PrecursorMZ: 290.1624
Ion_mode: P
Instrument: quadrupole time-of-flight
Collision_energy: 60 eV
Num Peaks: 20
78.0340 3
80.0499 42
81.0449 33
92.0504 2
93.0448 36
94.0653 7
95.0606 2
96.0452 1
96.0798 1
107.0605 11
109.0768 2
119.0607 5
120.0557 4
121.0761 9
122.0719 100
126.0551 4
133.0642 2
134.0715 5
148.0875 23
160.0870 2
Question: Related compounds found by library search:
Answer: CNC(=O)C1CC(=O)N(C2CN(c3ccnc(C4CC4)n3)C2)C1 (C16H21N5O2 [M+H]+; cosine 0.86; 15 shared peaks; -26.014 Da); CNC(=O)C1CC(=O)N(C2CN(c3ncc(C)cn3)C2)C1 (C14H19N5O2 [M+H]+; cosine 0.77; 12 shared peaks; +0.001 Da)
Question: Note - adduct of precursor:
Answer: [M+H]+
Question: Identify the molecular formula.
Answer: C14H19N5O2
Question: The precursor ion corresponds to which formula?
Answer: C14H20N5O2+
Question: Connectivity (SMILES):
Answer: CNC(=O)C1CC(=O)N(C2CN(c3ccnc(C)n3)C2)C1
